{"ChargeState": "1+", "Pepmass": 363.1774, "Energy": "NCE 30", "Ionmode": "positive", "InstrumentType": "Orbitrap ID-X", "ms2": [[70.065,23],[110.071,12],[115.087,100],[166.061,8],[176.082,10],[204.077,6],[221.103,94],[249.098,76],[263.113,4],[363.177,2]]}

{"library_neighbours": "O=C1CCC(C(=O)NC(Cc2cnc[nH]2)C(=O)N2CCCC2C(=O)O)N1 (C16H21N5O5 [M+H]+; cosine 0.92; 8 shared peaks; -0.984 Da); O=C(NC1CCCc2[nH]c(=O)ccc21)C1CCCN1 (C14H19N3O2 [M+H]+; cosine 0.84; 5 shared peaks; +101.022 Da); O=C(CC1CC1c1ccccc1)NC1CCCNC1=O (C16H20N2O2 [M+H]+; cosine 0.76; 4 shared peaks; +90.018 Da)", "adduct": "[M+H]+", "formula": "C16H22N6O4", "fragments": "249.098 C11H13N4O3+, 221.103 C10H13N4O2+, 115.087 C5H11N2O+, 110.071 C5H8N3+, 70.065 C4H8N+", "np_class": "Amino acids and Peptides > Small peptides", "name": "protirelin", "smiles": "NC(=O)C1CCCN1C(=O)C(Cc1cnc[nH]1)NC(=O)C1CCC(=O)N1", "main_genus": "Homo"}
